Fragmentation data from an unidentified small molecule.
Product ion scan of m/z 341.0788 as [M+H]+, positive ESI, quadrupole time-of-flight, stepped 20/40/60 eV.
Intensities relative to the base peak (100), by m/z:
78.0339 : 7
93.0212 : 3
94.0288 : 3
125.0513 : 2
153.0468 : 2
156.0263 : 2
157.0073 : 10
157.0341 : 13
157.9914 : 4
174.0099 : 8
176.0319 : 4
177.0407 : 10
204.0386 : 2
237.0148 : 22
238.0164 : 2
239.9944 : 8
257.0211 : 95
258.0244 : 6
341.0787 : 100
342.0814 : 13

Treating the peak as [M+H]+ leaves a neutral of 341.0788 - 1.0073 = 340.0715 Da.
Of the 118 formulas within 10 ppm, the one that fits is C12H15F3N2O4S (+3.1 ppm, RDBE 5).
Annotated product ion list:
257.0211 C7H8F3N2O3S+, loss of C5H8O
239.9944 C7H5F3NO3S+, loss of C5H11NO
176.0319 C7H5F3NO+, loss of C5H11NO3S
174.0099 C5H6N2O3S+, loss of C7H10F3O
78.0339 C5H4N+, loss of C7H12F3NO4S
Likely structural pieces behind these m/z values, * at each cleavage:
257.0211 *NS(=O)(=O)c1ccc(OCC(F)(F)F)nc1
239.9944 *S(=O)(=O)c1ccc(OCC(F)(F)F)nc1
176.0319 *c1ccc(OCC(F)(F)F)nc1
174.0099 *NS(=O)(=O)c1ccc(O*)nc1
The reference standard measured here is N-[1-(hydroxymethyl)cyclobutyl]-6-(2,2,2-trifluoroethoxy)pyridine-3-sulfonamide, C12H15F3N2O4S, O=S(=O)(NC1(CO)CCC1)c1ccc(OCC(F)(F)F)nc1.
